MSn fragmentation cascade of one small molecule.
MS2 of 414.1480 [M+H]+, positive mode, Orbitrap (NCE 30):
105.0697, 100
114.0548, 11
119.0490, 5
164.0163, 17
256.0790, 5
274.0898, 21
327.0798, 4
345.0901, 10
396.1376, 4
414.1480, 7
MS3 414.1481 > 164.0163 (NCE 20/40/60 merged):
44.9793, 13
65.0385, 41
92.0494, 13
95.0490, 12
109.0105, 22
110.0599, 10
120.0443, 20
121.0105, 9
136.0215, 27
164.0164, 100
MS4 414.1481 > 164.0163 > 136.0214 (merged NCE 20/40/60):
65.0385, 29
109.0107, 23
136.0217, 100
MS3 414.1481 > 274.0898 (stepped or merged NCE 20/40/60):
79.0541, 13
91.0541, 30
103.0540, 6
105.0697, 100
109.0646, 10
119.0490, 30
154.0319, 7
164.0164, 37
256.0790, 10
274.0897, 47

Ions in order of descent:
C21H24N3O4S+ -(C13H18N2O3)-> C8H6NOS+ -(CO)-> C7H6NS+
C21H24N3O4S+ -(C6H8N2O2)-> C15H16NO2S+
What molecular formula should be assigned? C21H23N3O4S
Structure, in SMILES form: c1(C)cccc(CN2N=C(C(=O)N3CCOCC3)S(=O)(=O)c3ccc(C)cc32)c1
